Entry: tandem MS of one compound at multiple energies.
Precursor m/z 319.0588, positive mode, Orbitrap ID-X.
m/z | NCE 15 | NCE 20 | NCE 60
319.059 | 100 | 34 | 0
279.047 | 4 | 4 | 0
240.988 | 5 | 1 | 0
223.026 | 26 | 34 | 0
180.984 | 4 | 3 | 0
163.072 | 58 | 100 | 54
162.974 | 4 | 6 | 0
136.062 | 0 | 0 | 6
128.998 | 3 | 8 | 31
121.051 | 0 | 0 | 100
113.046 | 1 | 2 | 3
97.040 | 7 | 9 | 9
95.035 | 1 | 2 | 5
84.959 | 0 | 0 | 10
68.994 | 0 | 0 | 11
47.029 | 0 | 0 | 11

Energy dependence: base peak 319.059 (C10H10F3N6OS+) at low CE -> 121.051 (C5H5N4+) at high CE.
adduct	[M+H]+
fragments	223.026 C6H6F3N4S+; 163.072 C6H7N6+; 121.051 C5H5N4+; 68.994 CF3+
formula	C10H9F3N6OS
smiles	CC(SC(F)(F)F)C(=O)Nc1ncnn1-c1ncccn1
name	N-[1-(pyrimidin-2-yl)-1H-1,2,4-triazol-5-yl]-2-[(trifluoromethyl)sulfanyl]propanamide
